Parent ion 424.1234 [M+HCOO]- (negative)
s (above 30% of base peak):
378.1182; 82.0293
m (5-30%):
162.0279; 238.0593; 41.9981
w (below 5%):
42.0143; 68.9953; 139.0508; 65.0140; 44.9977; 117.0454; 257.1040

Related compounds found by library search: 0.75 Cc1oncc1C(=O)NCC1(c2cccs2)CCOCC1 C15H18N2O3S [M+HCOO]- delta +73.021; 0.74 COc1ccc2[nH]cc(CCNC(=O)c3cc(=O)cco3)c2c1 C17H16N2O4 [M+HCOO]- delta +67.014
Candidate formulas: C14H20ClF6N3 (+0.5 ppm), C9H20F3N7O4S (+0.6 ppm), C17H16F3N5O2 (-1.1 ppm), C13H26N5O2PS2 (-3.6 ppm), C17H22ClN5OS (+4.8 ppm); 58 CHNOPSFCl formulas within 5 ppm
Formula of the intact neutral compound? C17H16F3N5O2
Fragment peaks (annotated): 378.1182 C17H15F3N5O2-; 238.0593 C11H7F3N3-; 162.0279 C5H3F3N3-; 82.0293 C4H4NO-; 41.9981 CNO-
Diagnostic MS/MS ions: 41.9981 = cyanate
Annotation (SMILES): O=C1CC(CNC(=O)c2cccc(Nc3nccc(C(F)(F)F)n3)c2)CN1
Identity: N-[(5-oxopyrrolidin-3-yl)methyl]-3-{[4-(trifluoromethyl)pyrimidin-2-yl]amino}benzamide
Instrument: Orbitrap ID-X
Energy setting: merged NCE 15/20/60
